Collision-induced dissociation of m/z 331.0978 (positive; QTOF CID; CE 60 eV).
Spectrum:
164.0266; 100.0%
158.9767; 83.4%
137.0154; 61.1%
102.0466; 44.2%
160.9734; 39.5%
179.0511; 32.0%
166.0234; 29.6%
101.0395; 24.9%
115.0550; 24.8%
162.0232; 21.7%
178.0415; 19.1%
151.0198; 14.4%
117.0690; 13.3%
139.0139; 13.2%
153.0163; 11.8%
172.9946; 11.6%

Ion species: [M+H]+
Neutral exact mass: 330.0902
Formulas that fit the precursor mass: C15H20Cl2N2O2 (+1.0 ppm), C19H11FN4O (-3.5 ppm), C11H20FO8P (+7.7 ppm), C16H14F4O3 (+7.9 ppm), C11H16Cl2N8 (+9.2 ppm); 85 CHNOPSFCl formulas within 10 ppm
What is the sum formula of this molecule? C15H20Cl2N2O2
Which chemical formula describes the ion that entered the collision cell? C15H21Cl2N2O2+
Note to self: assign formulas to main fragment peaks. 178.0415 C10H9ClN+; 172.9946 C8H7Cl2+; 164.0266 C9H7ClN+; 162.0232 C10H7Cl+; 158.9767 C7H5Cl2+; 137.0154 C8H6Cl+; 102.0466 C8H6+; 101.0395 C8H5+
Sum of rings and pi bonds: 6
Can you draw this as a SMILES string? CN(C)C(=O)CCN1CCOC(c2ccc(Cl)c(Cl)c2)C1
Any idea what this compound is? 3-[2-(3,4-dichlorophenyl)morpholin-4-yl]-N,N-dimethylpropanamide
